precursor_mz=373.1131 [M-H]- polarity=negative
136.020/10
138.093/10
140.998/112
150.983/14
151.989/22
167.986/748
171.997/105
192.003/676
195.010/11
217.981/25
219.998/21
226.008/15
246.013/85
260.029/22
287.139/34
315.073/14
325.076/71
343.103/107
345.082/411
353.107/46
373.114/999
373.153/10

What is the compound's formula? C17H21ClF2N2O3. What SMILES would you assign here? O=C(Nc1ccc(OC(F)F)c(Cl)c1)C1COCCN1CC1CCC1. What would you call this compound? N-[3-chloro-4-(difluoromethoxy)phenyl]-4-(cyclobutylmethyl)morpholine-3-carboxamide. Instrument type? Bruker timsTOF Pro 2. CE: 40 eV. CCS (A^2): 187.0.
